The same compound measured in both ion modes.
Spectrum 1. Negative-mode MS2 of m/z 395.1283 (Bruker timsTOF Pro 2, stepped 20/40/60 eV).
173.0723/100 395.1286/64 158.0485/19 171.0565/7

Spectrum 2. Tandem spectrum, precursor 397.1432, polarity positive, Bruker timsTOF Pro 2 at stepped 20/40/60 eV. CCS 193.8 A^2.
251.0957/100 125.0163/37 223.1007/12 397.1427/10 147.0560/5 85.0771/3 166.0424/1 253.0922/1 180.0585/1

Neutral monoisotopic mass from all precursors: 396.1356 from 395.1283 as [M-H]-; 396.1359 from 397.1432 as [M+H]+.
Molecular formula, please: C21H21ClN4O2. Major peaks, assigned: from the [M+H]+ precursor, 251.0957 C13H16ClN2O+; 223.1007 C12H16ClN2+; 147.0560 C8H7N2O+; 125.0163 C7H6Cl+; 85.0771 C4H9N2+. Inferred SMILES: CC(c1nc2ccccc2c(=O)[nH]1)N1CCN(Cc2ccc(Cl)cc2)C(=O)C1.
